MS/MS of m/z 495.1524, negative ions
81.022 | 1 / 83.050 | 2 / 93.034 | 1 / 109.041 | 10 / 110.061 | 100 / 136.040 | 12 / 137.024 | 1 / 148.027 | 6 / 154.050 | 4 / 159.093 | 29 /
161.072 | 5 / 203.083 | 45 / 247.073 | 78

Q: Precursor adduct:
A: [2M-H]-
Q: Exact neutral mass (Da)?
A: 248.0797
Q: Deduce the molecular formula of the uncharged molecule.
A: C12H12N2O4
Q: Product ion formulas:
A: 247.073 C12H11N2O4-, 203.083 C11H11N2O2-, 159.093 C10H11N2-, 136.040 C7H6NO2-, 110.061 C6H8NO-
Q: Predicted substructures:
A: carboxylic acid, amide, furan
Q: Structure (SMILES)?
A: Cc1oc(CNC(=O)c2ccc[nH]2)cc1C(=O)O
Q: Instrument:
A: Bruker timsTOF Pro 2
Q: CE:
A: 40 eV
Q: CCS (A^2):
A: 210.4
